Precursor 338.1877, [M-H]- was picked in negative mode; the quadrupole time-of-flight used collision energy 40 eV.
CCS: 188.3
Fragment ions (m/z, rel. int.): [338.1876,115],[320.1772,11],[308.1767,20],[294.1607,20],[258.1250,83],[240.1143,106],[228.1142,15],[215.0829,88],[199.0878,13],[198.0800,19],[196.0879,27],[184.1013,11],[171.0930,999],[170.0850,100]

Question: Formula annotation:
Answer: C20H25N3O2
Question: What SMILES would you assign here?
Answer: Cc1cccc(-c2nc(C(=O)N3CCOCC3CC3CC3)c(C)[nH]2)c1
